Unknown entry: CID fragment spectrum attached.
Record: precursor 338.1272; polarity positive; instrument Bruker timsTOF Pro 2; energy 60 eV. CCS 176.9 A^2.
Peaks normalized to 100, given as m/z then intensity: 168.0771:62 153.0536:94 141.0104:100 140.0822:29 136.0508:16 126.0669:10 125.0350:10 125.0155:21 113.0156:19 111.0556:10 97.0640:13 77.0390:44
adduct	[M+H]+
fragments	168.0771 C7H10N3O2+, 141.0104 C7H6ClO+, 77.0390 C6H5+
diagnostic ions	125.0155 = chlorobenzyl; 77.0390 = phenyl
formula	C16H20ClN3O3
groups	amide, methoxy, benzene ring, pyrazole, aryl chloride
smiles	CCOc1c(Cl)cccc1CC(=O)Nc1c(C)nn(C)c1OC
